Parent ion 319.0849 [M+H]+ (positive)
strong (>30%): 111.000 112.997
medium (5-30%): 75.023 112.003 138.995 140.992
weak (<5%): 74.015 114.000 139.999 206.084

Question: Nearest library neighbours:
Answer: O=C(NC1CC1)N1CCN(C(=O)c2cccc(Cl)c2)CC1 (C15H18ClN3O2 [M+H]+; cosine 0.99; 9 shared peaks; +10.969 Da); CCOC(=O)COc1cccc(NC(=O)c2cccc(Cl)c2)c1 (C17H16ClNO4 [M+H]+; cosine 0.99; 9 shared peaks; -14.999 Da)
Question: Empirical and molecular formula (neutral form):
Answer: C16H15ClN2O3
Question: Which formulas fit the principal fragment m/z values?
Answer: 138.995 C7H4ClO+; 111.000 C6H4Cl+; 75.023 C6H3+; 74.015 C6H2+
Question: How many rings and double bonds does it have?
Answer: 10
Question: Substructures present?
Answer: ester, amide, methoxy, aniline nitrogen, benzene ring, aryl chloride
Question: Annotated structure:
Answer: O(C)C(=O)CNc1ccccc1NC(=O)c1ccc(Cl)cc1
Question: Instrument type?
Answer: Bruker timsTOF Pro 2
Question: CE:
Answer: 60 eV
Question: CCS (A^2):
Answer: 175.3
